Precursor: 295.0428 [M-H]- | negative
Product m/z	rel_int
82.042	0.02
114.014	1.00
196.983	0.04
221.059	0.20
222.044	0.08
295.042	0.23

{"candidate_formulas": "C12H13ClN4OS (+0.7 ppm), C8H16Cl2F2N2O3 (-1.8 ppm), C11H17ClO5S (+5.2 ppm), C12H9F5O3 (+9.8 ppm); 64 CHNOPSFCl formulas within 10 ppm", "formula": "C12H13ClN4OS", "rdbe": "8", "groups": "amide; thioether; benzene ring; aryl chloride", "smiles": "Cc1ccc(Cl)cc1NC(=O)CSc1ncnn1C", "instrument": "Bruker timsTOF Pro 2", "collision_energy": "20/40/60 eV combined", "ccs": "165.1"}
